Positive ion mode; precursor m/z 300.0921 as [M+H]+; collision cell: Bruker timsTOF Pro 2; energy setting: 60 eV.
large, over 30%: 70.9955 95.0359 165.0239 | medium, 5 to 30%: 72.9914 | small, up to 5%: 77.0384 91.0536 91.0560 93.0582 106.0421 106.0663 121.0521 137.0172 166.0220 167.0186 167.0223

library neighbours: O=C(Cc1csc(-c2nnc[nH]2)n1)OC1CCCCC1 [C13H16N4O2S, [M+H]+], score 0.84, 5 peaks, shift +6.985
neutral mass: 299.0841
formula: C14H13N5OS
fragments: 165.0239 C6H5N4S+; 93.0582 C6H7N+
groups: amide; thiazole; alkyne
smiles: C#CCN(CC#CC)C(=O)Cc1csc(-c2nnc[nH]2)n1
